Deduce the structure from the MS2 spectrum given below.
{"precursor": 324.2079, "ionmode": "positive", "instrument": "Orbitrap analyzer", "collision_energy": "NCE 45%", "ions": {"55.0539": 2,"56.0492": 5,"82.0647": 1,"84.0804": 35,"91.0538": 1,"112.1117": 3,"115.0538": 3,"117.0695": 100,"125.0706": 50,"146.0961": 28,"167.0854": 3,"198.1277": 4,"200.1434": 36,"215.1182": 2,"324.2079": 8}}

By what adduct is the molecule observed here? [M+H]+
Assign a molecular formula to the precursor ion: C20H26N3O+
Characteristic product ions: 84.0804 = tetrahydropyridinium (piperidine type)
Candidate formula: C20H25N3O
DBE: 10
Compound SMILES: n1cc(CC)cnc1OC1CCN(C2Cc3ccccc3C2)CC1
Which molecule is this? 2-{[1-(2,3-dihydro-1H-inden-2-yl)piperidin-4-yl]oxy}-5-ethylpyrimidine
